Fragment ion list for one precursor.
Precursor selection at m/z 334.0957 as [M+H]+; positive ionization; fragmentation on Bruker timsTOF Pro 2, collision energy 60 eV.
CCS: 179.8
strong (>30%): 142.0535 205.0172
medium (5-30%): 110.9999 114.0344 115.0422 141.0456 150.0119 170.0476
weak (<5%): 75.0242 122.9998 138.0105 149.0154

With [M+H]+ as the ion type, we get M = 334.0957 - 1.0073 = 333.0884.
74 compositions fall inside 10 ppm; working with C16H16ClN3O3 (+1.2 ppm; RDBE 10).
Fragment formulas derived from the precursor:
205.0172 C10H6ClN2O+, loss of C6H11NO2
142.0535 C9H6N2+, loss of C7H11ClNO3
141.0456 C9H5N2+, loss of C7H12ClNO3
110.9999 C6H4Cl+, loss of C10H13N3O3
Fragment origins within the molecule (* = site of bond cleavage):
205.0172 *C(=O)c1ccn(-c2cccc(Cl)c2)n1
142.0535 *c1cccc(-n2ccc(*)n2)c1
141.0456 *c1cccc(-n2ccc(*)n2)c1
110.9999 *c1cccc(Cl)c1
This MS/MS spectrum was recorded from CC1(C(=O)O)CCN(C(=O)c2ccn(-c3cccc(Cl)c3)n2)C1, which has the formula C16H16ClN3O3.
